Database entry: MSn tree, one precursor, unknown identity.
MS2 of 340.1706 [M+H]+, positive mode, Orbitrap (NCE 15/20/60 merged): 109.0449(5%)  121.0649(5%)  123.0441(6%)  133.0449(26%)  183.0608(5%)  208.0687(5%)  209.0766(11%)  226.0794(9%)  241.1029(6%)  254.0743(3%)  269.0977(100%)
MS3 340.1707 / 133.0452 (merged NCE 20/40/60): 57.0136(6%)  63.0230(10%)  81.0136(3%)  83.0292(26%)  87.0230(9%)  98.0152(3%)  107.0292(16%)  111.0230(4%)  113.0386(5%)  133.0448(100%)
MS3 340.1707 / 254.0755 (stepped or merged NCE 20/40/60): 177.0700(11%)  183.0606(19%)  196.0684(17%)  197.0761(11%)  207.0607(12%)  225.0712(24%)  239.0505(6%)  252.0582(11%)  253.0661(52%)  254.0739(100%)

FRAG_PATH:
C21H23FNO2+, minus C12H17NO2 gives C9H6F+
C21H23FNO2+, minus C5H12N gives C16H11FO2+
Formula: C21H22FNO2
Smiles: COc1ccc2c(c1)C(c1ccc(F)cc1)=C(CN1CCCC1)CO2
